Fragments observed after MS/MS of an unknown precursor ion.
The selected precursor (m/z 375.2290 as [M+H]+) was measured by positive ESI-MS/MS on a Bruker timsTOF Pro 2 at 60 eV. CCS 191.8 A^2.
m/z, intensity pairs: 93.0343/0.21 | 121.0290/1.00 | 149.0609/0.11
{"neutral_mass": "374.2206", "precursor_ion": "C21H31N2O4+", "fragments": "149.0609 C9H9O2+, 121.0290 C7H5O2+, 93.0343 C6H5O+", "formula": "C21H30N2O4", "rdbe": "8", "groups": "amide; benzene ring; piperidine", "name": "N-[1-(4-ethoxybenzoyl)piperidin-4-yl]-3-(oxolan-3-yl)propanamide", "smiles": "CCOc1ccc(C(=O)N2CCC(NC(=O)CCC3CCOC3)CC2)cc1"}
